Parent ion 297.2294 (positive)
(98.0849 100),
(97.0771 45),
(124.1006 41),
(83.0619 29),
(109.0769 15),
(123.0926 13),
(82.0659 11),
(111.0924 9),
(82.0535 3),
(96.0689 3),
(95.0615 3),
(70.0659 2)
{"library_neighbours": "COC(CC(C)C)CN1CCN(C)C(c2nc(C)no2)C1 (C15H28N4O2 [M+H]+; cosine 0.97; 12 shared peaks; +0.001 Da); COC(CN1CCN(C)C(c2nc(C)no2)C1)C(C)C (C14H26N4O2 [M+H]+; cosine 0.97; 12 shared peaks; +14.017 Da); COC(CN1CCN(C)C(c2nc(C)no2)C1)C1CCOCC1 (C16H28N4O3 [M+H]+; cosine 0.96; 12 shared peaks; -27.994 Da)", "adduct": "[M+H]+", "neutral_mass": "296.2212", "formula": "C15H28N4O2", "fragments": "124.1006 C7H12N2+, 98.0849 C5H10N2+, 97.0771 C5H9N2+", "smiles": "n1oc(C2CN(CC(OC)C(C)CC)CCN2C)nc1C", "instrument": "Bruker timsTOF Pro 2", "collision_energy": "60 eV", "ccs": "170.3"}
